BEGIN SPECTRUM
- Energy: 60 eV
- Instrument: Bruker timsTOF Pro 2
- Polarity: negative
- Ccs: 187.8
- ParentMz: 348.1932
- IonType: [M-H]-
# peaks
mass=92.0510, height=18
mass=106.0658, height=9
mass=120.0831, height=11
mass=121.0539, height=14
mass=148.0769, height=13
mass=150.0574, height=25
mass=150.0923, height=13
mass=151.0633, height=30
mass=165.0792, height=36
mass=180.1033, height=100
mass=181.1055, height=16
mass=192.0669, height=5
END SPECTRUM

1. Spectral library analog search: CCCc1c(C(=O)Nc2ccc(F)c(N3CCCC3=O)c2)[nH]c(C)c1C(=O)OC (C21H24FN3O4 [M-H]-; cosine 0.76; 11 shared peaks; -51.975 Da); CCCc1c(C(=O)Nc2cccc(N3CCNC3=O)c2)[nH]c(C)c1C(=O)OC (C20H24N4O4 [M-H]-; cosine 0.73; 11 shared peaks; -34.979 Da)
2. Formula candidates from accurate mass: C18H27N3O4 (+0.9 ppm), C19H23N7 (-2.9 ppm), C21H29ClFN (+9.2 ppm); 28 CHNOPSFCl formulas within 10 ppm
3. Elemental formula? C18H27N3O4
4. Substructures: ester, amide, methoxy
5. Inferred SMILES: CCCc1c(C(=O)N2CCCN(C(C)=O)CC2)[nH]c(C)c1C(=O)OC
